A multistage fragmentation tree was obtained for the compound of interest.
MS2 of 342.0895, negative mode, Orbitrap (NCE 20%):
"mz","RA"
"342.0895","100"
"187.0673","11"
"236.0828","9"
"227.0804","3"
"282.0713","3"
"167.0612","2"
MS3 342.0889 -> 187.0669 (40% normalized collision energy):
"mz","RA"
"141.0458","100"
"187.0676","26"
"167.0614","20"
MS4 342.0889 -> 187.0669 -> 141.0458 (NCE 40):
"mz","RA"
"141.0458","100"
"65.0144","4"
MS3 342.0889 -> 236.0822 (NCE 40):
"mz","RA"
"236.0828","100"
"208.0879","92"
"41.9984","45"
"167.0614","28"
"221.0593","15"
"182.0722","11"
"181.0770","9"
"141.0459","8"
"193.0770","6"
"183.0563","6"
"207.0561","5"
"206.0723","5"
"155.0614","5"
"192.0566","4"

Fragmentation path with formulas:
C15H15F3N3OS- -(C4H7F2NOS)-> C11H8FN2- -(C2H3F)-> C9H5N2-
Q: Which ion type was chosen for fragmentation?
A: [M-H]-
Q: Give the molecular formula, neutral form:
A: C15H16F3N3OS
Q: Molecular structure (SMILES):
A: O=C(NCCc1c(C(F)(F)F)[nH]c2ccccc12)C1CSCN1
